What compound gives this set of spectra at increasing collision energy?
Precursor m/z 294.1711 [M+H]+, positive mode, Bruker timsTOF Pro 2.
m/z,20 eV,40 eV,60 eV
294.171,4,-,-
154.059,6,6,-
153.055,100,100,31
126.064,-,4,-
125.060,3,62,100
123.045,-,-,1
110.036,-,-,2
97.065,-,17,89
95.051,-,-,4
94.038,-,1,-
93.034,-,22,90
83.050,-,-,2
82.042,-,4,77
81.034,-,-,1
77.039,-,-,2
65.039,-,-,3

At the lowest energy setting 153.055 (C8H9O3+) is the base peak; at the highest, 125.060 (C7H9O2+) is.
{"fragments": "153.055 C8H9O3+; 125.060 C7H9O2+; 97.065 C6H9O+; 93.034 C6H5O+; 82.042 C5H6O+", "formula": "C16H23NO4", "smiles": "COC(=O)c1oc(CN(CC2CCOC2)C2CC2)cc1C"}
